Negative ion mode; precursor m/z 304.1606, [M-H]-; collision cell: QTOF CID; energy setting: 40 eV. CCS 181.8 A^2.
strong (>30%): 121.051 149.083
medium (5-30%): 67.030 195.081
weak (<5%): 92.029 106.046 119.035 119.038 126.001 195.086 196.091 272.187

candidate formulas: C15H23N5S (+1.5 ppm), C12H24FN5OS (-2.2 ppm), C12H21F2N5O2 (+5.1 ppm); 16 CHNOPSFCl formulas within 10 ppm
formula: C15H23N5S
name: 5-(cyclohexylmethyl)-N-[(1-ethyl-1H-pyrazol-5-yl)methyl]-1,3,4-thiadiazol-2-amine
smiles: CCn1nccc1CNc1nnc(CC2CCCCC2)s1
